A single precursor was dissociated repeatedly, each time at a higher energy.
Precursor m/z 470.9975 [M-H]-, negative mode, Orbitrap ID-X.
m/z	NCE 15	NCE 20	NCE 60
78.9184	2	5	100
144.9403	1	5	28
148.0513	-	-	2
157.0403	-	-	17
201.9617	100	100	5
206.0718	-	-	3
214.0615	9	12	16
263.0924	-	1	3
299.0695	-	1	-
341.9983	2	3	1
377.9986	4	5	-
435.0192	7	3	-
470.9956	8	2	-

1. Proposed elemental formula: C19H14BrClN6O2
2. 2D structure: CNC(=O)c1cc(C#N)cc(C)c1NC(=O)c1cc(Br)nn1-c1ncccc1Cl
3. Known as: Cyantraniliprole
